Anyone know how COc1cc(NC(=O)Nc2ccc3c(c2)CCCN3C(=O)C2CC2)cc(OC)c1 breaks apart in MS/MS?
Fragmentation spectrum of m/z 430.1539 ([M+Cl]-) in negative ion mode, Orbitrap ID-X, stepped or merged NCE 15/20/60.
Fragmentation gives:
5 to 30%: 430.151 / 130.065 [C9H8N-]
over 30%: 394.175 [C22H24N3O4-] / 215.117 [C13H15N2O-] / 152.070 [C8H10NO2-] / 137.047 [C7H7NO2-]
